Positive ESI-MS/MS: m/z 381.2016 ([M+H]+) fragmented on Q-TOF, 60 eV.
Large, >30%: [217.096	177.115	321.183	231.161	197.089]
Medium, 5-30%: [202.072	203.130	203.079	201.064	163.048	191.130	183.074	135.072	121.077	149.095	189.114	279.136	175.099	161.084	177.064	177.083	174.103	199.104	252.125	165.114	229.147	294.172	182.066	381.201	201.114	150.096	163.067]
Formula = C18H23F3N6
Smiles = n1cnc(N2CCCC(c3nc(C(F)(F)F)cn3C)C2)cc1N1CCCC1
